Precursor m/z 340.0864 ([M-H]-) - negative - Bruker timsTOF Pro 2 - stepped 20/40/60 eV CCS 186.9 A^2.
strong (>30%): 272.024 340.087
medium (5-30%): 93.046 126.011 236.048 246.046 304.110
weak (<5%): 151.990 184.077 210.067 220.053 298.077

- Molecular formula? C18H16ClN3O2
- Proposed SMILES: c1(Cl)cc(NC(=O)CCCC#C)ccc1C(=O)Nc1cccnc1
- Name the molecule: 2-chloro-4-(hex-5-ynamido)-N-(pyridin-3-yl)benzamide
